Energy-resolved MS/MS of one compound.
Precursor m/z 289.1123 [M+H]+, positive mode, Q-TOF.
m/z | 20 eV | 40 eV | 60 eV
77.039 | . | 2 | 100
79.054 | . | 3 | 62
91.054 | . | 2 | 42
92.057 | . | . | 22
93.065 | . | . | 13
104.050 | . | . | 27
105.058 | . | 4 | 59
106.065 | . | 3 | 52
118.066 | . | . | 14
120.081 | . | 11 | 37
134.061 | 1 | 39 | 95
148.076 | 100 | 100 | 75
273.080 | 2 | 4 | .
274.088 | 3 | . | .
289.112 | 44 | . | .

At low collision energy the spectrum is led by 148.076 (C9H10NO+); at high energy, 77.039 (C6H5+) takes over.
1. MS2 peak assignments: 148.076 C9H10NO+, 134.061 C8H8NO+, 120.081 C8H10N+, 118.066 C8H8N+, 106.065 C7H8N+, 105.058 C7H7N+, 104.050 C7H6N+, 91.054 C7H7+
2. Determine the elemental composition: C14H16N4OS
3. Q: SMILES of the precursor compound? CN(C)c1ccc(C(=O)Nc2nnc(C3CC3)s2)cc1
